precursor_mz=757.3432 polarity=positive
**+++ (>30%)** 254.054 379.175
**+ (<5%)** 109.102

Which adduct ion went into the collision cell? [2M+H]+
Q: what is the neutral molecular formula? C19H21F3N4O
Report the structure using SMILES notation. Cc1c(C(=O)N2CC3(CCC3)CC2C)cnn1-c1ccc(C(F)(F)F)cn1
Instrument: Bruker timsTOF Pro 2
Energy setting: 60 eV
CCS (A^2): 274.6
